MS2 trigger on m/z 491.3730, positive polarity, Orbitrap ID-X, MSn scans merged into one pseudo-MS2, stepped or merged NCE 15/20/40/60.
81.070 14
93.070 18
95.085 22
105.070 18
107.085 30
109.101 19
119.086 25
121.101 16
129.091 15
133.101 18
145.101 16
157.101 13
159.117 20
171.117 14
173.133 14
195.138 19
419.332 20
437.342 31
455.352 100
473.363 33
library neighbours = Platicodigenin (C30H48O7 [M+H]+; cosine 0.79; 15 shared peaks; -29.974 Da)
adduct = [M+H-H2O]+
neutral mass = 508.3764
candidate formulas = C30H52O6 (-0.2 ppm), C22H50FN8O2P (-3.0 ppm), C26H51F3N4S (-4.7 ppm); 28 CHNOPSFCl formulas within 5 ppm
formula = C30H52O6
fragments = 473.363 C30H49O4+, 455.352 C30H47O3+, 437.342 C30H45O2+, 159.117 C12H15+, 119.086 C9H11+, 109.101 C8H13+, 107.085 C8H11+, 95.085 C7H11+
neutral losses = H2O (water) to 473.363, H4O2 (two waters) to 455.352
np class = Terpenoids / Triterpenoids
name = Fasciculol C
smiles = CC(C)(O)C(O)CCC(CO)C1CCC2(C)C3=C(CC(O)C12C)C1(C)CC(O)C(O)C(C)(C)C1CC3
main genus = Psilocybe
